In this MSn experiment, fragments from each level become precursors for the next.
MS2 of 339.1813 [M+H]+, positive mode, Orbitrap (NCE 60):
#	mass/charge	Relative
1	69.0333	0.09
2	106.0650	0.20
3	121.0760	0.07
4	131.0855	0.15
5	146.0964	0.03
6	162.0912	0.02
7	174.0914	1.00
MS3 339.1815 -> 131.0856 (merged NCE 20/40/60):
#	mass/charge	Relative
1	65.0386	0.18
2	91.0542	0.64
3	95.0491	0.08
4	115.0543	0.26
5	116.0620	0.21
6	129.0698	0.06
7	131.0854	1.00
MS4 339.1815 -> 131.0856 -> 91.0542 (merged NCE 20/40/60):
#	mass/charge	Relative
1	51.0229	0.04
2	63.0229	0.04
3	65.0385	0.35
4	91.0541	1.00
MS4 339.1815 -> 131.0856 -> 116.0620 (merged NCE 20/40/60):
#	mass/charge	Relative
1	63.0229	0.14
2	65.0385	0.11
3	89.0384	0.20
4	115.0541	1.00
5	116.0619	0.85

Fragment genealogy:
C19H23N4O2+ -(C9H12N4O2)-> C10H11+ -(C3H4)-> C7H7+
C19H23N4O2+ -(C9H12N4O2)-> C10H11+ -(CH3)-> C9H8+
{"formula": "C19H22N4O2", "smiles": "O=C(NCc1ccc(N2CCCC2=O)cc1)C1CCn2cncc2C1"}
